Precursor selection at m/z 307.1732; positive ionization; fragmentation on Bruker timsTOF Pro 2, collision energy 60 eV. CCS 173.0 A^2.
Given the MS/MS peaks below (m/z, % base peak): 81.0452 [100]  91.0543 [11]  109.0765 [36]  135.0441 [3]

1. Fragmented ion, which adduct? [M+H]+
2. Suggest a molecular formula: C16H20F2N4
3. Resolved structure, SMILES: CCn1cc(CNC2CCN(c3c(F)cccc3F)C2)cn1
